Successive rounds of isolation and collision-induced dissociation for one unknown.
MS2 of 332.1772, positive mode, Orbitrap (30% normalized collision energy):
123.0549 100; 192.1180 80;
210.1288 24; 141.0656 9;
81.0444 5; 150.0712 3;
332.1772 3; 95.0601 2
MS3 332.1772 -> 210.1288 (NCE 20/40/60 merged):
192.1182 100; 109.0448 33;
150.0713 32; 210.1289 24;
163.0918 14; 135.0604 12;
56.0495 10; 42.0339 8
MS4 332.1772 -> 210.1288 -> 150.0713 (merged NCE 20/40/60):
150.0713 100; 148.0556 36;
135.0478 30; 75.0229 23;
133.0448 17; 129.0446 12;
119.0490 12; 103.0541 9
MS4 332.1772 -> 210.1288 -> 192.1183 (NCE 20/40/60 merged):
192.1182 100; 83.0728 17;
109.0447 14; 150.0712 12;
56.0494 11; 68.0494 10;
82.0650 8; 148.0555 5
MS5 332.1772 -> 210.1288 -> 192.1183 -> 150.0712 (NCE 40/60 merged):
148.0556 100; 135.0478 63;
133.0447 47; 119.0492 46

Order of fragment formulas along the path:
C18H23FN3O2+ -(C6H6N2O)-> C12H17FNO+ -(C3H8O)-> C9H9FN+
C18H23FN3O2+ -(C6H6N2O)-> C12H17FNO+ -(H2O)-> C12H15FN+ -(C3H6)-> C9H9FN+
ADDUCT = [M+H]+
FORMULA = C18H22FN3O2
SMILES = O=C(CCc1cnc[nH]1)N1CCC(O)(Cc2ccccc2F)CC1
